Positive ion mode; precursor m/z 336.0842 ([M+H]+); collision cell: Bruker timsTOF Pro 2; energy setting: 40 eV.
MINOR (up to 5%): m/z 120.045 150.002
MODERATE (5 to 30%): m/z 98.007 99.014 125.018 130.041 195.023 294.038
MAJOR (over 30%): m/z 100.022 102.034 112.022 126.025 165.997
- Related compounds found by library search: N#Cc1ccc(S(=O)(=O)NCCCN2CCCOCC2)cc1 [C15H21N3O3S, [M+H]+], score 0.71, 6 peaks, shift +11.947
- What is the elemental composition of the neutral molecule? C15H17N3O2S2
- Assign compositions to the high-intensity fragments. 165.997 C7H4NO2S+; 112.022 C5H6NS+; 102.034 C7H4N+
- Can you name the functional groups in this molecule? nitrile; sulfonamide; benzene ring; thiazole
- Can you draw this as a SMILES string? CC(C)N(CCc1nccs1)S(=O)(=O)c1ccc(C#N)cc1
